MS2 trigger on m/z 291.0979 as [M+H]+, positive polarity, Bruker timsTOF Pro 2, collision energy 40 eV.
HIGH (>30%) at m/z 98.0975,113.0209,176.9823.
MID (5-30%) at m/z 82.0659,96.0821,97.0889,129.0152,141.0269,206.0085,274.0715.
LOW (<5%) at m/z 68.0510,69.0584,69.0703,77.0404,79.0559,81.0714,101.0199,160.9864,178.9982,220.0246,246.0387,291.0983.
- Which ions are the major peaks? 176.9823 C6H3F2O2S+, 113.0209 C6H3F2+, 98.0975 C6H12N+
- Deduce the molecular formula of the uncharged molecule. C12H16F2N2O2S
- Compound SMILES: O=S(=O)(NCCC1CCNC1)c1cc(F)ccc1F
